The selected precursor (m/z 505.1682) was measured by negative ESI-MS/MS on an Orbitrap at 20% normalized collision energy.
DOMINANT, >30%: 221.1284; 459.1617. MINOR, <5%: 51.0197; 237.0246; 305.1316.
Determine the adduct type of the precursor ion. [M+HCOO]-. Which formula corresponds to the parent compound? C23H29ClN4O2S. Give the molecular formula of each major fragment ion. 459.1617 C23H28ClN4O2S-. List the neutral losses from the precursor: CH2O2 (formic acid from the adduct) to 459.1617. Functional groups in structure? amide; pyridine; thiophene; aryl chloride. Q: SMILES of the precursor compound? Cc1ncc(Cl)cc1NCc1ccc(C(=O)NC(CC2CCCC2)C(=O)NC2CC2)s1.
